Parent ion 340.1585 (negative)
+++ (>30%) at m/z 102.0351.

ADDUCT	[M-H]-
NEUTRAL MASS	341.1652
CANDIDATE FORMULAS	C17H27NO4S (-0.9 ppm), C18H20FN5O (+1.7 ppm), C18H28FNS2 (+3.1 ppm), C15H24FN5OS (-8.2 ppm); 37 CHNOPSFCl formulas within 10 ppm
FORMULA	C18H20FN5O
FRAGMENTS	102.0351 C7H4N-
SMILES	Cn1nccc1CN1CC(F)CC1CNC(=O)c1ccc(C#N)cc1
INSTRUMENT	Bruker timsTOF Pro 2
COLLISION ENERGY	60 eV
CCS	183.3
